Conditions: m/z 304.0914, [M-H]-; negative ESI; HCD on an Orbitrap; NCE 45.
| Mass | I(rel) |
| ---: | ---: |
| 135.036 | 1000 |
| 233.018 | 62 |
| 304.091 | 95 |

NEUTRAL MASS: 305.0998
FORMULA: C15H16FN3OS
SMILES: O=C(Cc1csc(Nc2ccc(F)cc2)n1)N1CCCC1
